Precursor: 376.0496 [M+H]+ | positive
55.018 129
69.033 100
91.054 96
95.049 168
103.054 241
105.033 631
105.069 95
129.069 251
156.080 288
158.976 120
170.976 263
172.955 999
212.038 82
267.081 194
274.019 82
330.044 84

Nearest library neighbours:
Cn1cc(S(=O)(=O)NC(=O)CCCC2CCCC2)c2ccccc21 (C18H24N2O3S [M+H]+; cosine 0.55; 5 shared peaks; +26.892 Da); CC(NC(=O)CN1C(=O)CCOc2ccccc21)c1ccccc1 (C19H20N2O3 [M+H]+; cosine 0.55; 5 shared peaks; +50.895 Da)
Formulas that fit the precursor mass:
C9H13Cl2F2N7O3 (-0.5 ppm), C10H19ClN3O6PS (+0.7 ppm), C19H15Cl2NO3 (-1.5 ppm), C11H12F3NO10 (+2.6 ppm), C13H18ClF3NO2PS (-3.5 ppm); 75 CHNOPSFCl formulas within 5 ppm
Give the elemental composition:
C19H15Cl2NO3
Peak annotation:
330.044 C18H14Cl2NO+, 267.081 C17H14ClN+, 156.080 C11H10N+, 69.033 C4H5O+, 55.018 C3H3O+
In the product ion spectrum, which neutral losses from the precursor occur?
CH2O2 (formic acid (or H2O + CO)) to 330.044
Compound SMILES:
O=C(O)CCCc1nc(-c2ccc(Cl)c(Cl)c2)c(-c2ccccc2)o1
Which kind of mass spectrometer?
Orbitrap ID-X
Energy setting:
60% (normalized)
